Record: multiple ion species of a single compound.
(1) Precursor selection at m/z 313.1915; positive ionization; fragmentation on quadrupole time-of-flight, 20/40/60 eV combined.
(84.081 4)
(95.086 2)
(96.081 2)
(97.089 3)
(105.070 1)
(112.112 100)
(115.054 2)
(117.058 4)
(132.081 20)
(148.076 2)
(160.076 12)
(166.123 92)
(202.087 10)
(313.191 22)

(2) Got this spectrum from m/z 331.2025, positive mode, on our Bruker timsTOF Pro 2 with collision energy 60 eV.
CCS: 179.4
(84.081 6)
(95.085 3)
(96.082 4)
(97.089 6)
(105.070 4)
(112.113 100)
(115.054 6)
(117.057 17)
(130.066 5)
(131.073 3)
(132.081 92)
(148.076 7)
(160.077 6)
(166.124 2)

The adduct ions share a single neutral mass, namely 330.1948 from 313.1915 as [M+H-H2O]+, 330.1952 from 331.2025 as [M+H]+.
1. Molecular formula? C19H26N2O3
2. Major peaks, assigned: from the [M+H-H2O]+ precursor, 202.087 C12H12NO2+; 166.123 C10H16NO+; 160.076 C10H10NO+; 132.081 C9H10N+; 112.112 C7H14N+
3. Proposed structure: CC(C)(O)C1CCCN1C(=O)CCN1C(=O)CCc2ccccc21
